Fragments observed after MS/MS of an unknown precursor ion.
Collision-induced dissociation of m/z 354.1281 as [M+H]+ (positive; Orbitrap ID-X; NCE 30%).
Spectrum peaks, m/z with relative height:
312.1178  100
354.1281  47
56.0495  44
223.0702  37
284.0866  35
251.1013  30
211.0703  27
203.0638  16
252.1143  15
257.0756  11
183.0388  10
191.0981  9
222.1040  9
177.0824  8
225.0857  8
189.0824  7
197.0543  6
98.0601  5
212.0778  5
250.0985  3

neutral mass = 353.1209
precursor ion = C16H21FN3O3S+
fragments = 312.1178 C14H19FN3O2S+; 284.0866 C12H15FN3O2S+; 252.1143 C12H15FN3O2+; 251.1013 C13H16FN2S+; 223.0702 C11H12FN2S+; 211.0703 C10H12FN2S+; 203.0638 C11H11N2S+; 56.0495 C3H6N+
neutral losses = C2H2O (ketene) to 312.1178
formula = C16H20FN3O3S
rdbe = 8
class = Thiomorpholines
name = Sutezolid
smiles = CC(=O)NCC1CN(c2ccc(N3CCSCC3)c(F)c2)C(=O)O1
